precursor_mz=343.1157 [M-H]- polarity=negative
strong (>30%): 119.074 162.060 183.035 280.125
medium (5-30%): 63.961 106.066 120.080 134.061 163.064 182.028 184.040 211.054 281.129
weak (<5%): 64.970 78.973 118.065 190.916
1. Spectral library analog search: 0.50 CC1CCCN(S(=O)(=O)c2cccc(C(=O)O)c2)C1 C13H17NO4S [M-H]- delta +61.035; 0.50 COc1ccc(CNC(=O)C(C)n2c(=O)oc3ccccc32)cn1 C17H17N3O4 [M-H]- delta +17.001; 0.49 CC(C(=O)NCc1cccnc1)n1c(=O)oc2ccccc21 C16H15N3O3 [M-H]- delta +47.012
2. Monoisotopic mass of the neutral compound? 344.1228
3. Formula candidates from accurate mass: C15H24N2O3S2 (+0.4 ppm), C11H20N8OS2 (+8.2 ppm), C16H14F2N6O (+9.5 ppm); 77 CHNOPSFCl formulas within 10 ppm
4. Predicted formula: C15H24N2O3S2
5. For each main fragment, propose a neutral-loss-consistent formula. 280.125 C14H20N2O2S-; 183.035 C8H9NO2S-; 182.028 C8H8NO2S-; 162.060 C6H12NO2S-; 106.066 C7H8N-
6. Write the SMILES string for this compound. Cc1c(CS(C)=O)cccc1NS(=O)(=O)N1CCCCCC1
7. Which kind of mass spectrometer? Bruker timsTOF Pro 2
8. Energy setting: 40 eV
9. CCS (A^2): 191.0
